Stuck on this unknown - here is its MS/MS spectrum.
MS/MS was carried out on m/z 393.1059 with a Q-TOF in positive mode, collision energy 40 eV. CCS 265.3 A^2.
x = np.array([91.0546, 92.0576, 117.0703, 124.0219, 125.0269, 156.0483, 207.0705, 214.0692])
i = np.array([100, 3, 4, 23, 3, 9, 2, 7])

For [M+H]+ the neutral molecule weighs 393.1059 - 1.0073 = 392.0986.
Of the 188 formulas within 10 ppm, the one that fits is C17H20N4O3S2 (+2.4 ppm, RDBE 10).
Product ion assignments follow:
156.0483 C7H10NOS+, loss of C10H11N3O2S
124.0219 C6H6NS+, loss of C11H15N3O3S
91.0546 C7H7+, loss of C10H14N4O3S2; benzyl/tropylium
Putative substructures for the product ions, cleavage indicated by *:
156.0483 *Cc1csc(C(C)OC)n1
124.0219 *Cc1csc(C(*)C)n1
91.0546 *Cc1ccccc1
Answer: 4-benzyl-3-{[2-(1-methoxyethyl)-1,3-thiazol-4-yl]methanesulfonyl}-5-methyl-4H-1,2,4-triazole; C17H20N4O3S2; COC(C)c1nc(CS(=O)(=O)c2nnc(C)n2Cc2ccccc2)cs1
